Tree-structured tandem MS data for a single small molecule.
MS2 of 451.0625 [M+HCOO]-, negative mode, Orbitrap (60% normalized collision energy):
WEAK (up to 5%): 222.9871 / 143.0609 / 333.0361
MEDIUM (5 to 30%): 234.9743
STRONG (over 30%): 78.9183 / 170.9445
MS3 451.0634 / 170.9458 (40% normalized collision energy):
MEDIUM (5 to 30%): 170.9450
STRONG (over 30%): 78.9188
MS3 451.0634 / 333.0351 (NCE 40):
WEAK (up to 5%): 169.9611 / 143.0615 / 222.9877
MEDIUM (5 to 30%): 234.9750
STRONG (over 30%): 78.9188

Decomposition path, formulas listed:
C18H20BrN4O5-, minus C12H16N4O4 gives C6H4BrO-
C18H20BrN4O5-, minus C4H6O4 gives C14H14BrN4O-
What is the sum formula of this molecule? C17H19BrN4O3
Enter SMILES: CC(Oc1ccc(Br)cc1)C(=O)Nc1cnn(CC(=O)NC2CC2)c1
